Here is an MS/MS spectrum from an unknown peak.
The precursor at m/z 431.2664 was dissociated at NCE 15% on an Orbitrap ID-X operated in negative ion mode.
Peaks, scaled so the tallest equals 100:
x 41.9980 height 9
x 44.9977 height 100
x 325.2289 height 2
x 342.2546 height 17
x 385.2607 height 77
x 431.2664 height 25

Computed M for [M+HCOO]-: 431.2664 - 44.9982 = 386.2682
Of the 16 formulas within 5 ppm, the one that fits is C22H34N4O2 (+0.1 ppm, RDBE 8).
Proposed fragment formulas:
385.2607 C22H33N4O2-, loss of formic acid from the adduct (CH2O2)
342.2546 C21H32N3O-, loss of C2H3NO3
41.9980 CNO-, loss of C22H35N3O3; cyanate
All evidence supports C22H34N4O2 with the connectivity CC1CCN(C2CCC(NC(=O)C(Cc3ccccc3)NC(N)=O)CC2)CC1.
